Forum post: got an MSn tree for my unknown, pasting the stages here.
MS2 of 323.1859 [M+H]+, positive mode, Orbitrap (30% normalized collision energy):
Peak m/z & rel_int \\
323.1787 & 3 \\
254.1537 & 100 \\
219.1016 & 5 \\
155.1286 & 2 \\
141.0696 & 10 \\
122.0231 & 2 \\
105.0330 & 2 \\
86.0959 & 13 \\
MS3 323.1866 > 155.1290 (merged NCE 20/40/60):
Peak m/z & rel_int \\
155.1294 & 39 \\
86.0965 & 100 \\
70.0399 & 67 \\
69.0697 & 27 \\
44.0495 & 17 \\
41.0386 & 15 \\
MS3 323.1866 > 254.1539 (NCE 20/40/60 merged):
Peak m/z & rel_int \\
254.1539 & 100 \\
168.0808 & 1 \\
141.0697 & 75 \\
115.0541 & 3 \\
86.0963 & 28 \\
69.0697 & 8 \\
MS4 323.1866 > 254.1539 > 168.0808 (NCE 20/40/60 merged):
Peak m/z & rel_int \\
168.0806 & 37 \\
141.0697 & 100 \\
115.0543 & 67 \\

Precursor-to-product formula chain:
C19H23N4O+ -(C12H8O)-> C7H15N4+
C19H23N4O+ -(C2H3N3)-> C17H20NO+ -(C5H10O)-> C12H10N+
Molecular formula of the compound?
C19H22N4O
Resolved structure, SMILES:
CC(C)C(Cn1ccnn1)NC(=O)Cc1cccc2ccccc12
